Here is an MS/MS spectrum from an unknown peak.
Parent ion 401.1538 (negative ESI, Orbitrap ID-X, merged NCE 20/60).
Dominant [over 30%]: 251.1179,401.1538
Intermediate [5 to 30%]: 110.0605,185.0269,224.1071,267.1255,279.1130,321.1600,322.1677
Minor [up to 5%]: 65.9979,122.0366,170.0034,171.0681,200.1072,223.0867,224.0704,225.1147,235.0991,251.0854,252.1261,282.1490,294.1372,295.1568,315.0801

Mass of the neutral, [M-H]- basis: 401.1538 + 1.0073 = 402.1611 Da
With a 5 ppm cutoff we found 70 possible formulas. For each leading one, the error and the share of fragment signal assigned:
C11H24F2N8O4S +0.4 ppm, 96%
C21H26N2O4S -0.6 ppm, 99%
C20H24FN4O2P -2.5 ppm, 99%
Result: C21H26N2O4S (-0.6 ppm, RDBE 10). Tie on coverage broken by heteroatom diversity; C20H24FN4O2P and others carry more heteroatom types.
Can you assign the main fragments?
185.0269 C8H9O3S-, loss of C13H16N2O
110.0605 C6H8NO-, loss of C15H17NO3S
Assigned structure COc1ccc(S(=O)(=O)Nc2ccc3c(c2)CCCN3C(=O)C(C)C)cc1C; molecular formula C21H26N2O4S.
